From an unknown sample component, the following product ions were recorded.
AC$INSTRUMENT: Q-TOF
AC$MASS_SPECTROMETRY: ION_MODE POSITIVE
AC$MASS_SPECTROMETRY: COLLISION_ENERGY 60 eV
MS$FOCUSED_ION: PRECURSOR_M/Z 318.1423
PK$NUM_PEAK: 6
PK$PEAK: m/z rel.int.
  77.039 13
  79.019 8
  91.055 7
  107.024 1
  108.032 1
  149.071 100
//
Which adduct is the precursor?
[M+H]+
What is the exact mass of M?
317.1340
Give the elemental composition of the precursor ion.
C17H18F2N3O+
Fragment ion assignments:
149.071 C8H9N2O+, 91.055 C7H7+
Suggest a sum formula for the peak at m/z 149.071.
C8H9N2O+
From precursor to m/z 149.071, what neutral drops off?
C9H9F2N
Structurally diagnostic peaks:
91.055 = benzyl/tropylium
Write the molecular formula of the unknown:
C17H17F2N3O
Rings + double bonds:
10
Substructures:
amide; benzene ring; pyrazole; aryl fluoride
What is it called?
5,8-difluoro-2-{4H,5H,6H,7H-pyrazolo[1,5-a]pyridine-2-carbonyl}-1,2,3,4-tetrahydroisoquinoline
SMILES:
O=C(c1cc2n(n1)CCCC2)N1CCc2c(F)ccc(F)c2C1
